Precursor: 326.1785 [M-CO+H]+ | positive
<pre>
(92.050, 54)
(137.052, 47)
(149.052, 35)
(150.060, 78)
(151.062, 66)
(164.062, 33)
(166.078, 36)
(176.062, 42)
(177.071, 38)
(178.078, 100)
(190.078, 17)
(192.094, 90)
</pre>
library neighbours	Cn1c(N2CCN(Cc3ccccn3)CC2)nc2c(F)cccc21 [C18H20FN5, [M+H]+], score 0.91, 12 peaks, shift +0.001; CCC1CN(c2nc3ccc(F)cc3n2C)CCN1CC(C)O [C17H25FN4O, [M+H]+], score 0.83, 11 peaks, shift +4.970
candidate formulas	C19H20FN5O (+2.7 ppm), C14H20F5N5 (+6.4 ppm), C15H31NO4S2 (-9.4 ppm), C21H23NO4 (+9.7 ppm); 43 CHNOPSFCl formulas within 10 ppm
formula	C19H20FN5O
fragments	192.094 C10H11FN3+, 178.078 C9H9FN3+, 150.060 C8H7FN2+
smiles	Cn1cnc2cc(C(=O)N3CCCN(c4ncccc4F)CC3)ccc21
name	5-[4-(3-fluoropyridin-2-yl)-1,4-diazepane-1-carbonyl]-1-methyl-1H-1,3-benzodiazole
instrument	Bruker timsTOF Pro 2
collision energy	60 eV
ccs	170.2
